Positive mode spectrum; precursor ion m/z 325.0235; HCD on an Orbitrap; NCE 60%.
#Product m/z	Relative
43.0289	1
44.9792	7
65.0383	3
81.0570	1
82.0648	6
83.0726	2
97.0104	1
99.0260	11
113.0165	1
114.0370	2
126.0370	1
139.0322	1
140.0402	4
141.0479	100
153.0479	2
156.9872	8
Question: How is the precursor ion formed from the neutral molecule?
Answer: [M+H]+
Question: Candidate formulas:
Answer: C14H13ClN2OS2 (+1.4 ppm), C9H8ClF3N6S (-2.9 ppm), C10H12O10S (+3.4 ppm), C12H9F4O4P (-3.8 ppm), C8H14F2O7S2 (+4.1 ppm); 55 CHNOPSFCl formulas within 5 ppm
Question: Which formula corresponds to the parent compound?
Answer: C14H13ClN2OS2
Question: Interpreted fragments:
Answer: 156.9872 C7H6ClS+, 141.0479 C6H9N2S+, 140.0402 C6H8N2S+, 44.9792 CHS+
Question: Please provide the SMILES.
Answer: Clc1ccc(SCC(=O)Nc2nc3c(s2)CCC3)cc1
